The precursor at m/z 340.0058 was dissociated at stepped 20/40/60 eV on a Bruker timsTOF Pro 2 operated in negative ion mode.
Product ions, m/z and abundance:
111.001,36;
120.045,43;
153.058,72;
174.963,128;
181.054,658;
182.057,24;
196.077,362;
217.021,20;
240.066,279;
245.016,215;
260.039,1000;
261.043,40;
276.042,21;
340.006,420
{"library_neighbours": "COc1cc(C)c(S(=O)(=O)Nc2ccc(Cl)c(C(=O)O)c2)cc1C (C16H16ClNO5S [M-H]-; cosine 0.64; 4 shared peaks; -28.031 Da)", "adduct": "[M-H]-", "neutral_mass": "341.0125", "formula": "C14H12ClNO5S", "fragments": "260.039 C13H10NO3S-, 245.016 C12H7NO3S-, 174.963 C6H4ClO2S-, 120.045 C7H6NO-, 111.001 C6H4Cl-", "smiles": "CN(c1cccc(O)c1)S(=O)(=O)c1ccc(C(=O)O)cc1Cl"}
